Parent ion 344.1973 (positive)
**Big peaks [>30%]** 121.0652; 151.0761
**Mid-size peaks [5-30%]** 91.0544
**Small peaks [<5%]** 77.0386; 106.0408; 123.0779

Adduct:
[M+H]+
Candidate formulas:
C11H27ClFN7O2 (+0.4 ppm), C12H31ClN5O2P (-1.1 ppm), C19H25N3O3 (+1.3 ppm), C10H30N7O2PS (-5.6 ppm), C11H26FN5O6 (+9.6 ppm); 38 CHNOPSFCl formulas within 10 ppm
Top-ranked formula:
C19H25N3O3
Write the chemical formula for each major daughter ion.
151.0761 C9H11O2+, 121.0652 C8H9O+, 91.0544 C7H7+
Which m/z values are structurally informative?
121.0652 = methoxybenzyl; 91.0544 = benzyl/tropylium; 77.0386 = phenyl
Q: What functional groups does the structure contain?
alcohol, methoxy, benzene ring, pyridine, piperidine
What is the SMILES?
COc1ccc(CNc2cccnc2N2CCC(O)CC2)c(OC)c1
Which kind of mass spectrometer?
Bruker timsTOF Pro 2
Energy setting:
40 eV
CCS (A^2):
185.0
